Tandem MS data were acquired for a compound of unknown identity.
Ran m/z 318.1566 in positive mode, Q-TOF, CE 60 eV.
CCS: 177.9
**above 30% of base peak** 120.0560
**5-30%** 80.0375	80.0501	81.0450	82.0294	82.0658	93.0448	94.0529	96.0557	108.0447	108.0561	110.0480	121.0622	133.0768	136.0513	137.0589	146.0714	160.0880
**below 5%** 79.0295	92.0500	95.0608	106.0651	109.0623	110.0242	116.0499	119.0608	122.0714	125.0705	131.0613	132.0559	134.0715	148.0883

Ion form [M+H]+; neutral M computed as 318.1566 - 1.0073 = 317.1493.
There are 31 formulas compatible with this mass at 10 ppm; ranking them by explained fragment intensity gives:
C15H19N5O3 +1.7 ppm, 100%
C9H20N9O2P +4.9 ppm, 95%
C13H18F3N5O +9.4 ppm, 94%
C10H17F2N9O -9.7 ppm, 94%
C12H20FN5O4 -1.9 ppm, 91%
The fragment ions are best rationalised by C15H19N5O3 (delta +1.7 ppm, RDBE 9).
Annotated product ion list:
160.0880 C9H10N3+, loss of C6H10N2O3
146.0714 C8H8N3+, loss of C7H12N2O3
120.0560 C6H6N3+, loss of C9H14N2O3
108.0561 C5H6N3+, loss of C10H14N2O3
82.0294 C4H4NO+, loss of C11H16N4O2
81.0450 C4H5N2+, loss of C11H15N3O3
80.0375 C4H4N2+, loss of C11H16N3O3
For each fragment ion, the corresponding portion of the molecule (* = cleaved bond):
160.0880 *CC1CC(*)CN1c1ccncn1
146.0714 *C1CC(*)N(c2ccncn2)C1
108.0561 *CN(*)c1ccncn1
82.0294 *c1cc(C)no1
The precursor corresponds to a C15H19N5O3 species with structure COC1CC(CNC(=O)c2cc(C)no2)N(c2ccncn2)C1.
